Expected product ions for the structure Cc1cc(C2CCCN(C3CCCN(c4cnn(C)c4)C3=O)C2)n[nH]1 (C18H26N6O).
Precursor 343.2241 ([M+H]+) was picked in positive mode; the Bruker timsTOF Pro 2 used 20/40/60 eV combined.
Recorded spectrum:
(95.0610, 7)
(108.0588, 9)
(109.0770, 2)
(122.0935, 3)
(135.0899, 2)
(147.0922, 3)
(148.0881, 3)
(149.1068, 6)
(150.1031, 92)
(218.1657, 12)
(343.2259, 100)
